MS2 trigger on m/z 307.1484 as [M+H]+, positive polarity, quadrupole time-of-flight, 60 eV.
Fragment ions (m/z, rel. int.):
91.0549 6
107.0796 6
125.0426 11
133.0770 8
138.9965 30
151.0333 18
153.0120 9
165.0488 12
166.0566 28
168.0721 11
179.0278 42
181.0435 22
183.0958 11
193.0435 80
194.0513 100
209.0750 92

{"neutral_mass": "306.1402", "precursor_ion": "C16H23N2O2S+", "fragments": "209.0750 C10H13N2OS+, 194.0513 C9H10N2OS+, 193.0435 C9H9N2OS+, 181.0435 C8H9N2OS+, 179.0278 C8H7N2OS+, 166.0566 C8H10N2S+, 151.0333 C7H7N2S+, 138.9965 C5H3N2OS+", "formula": "C16H22N2O2S", "rdbe": "7", "groups": "amide; thiazole", "smiles": "C=CC1OCCC1C(=O)Nc1nc2c(s1)CCCC2(C)C"}
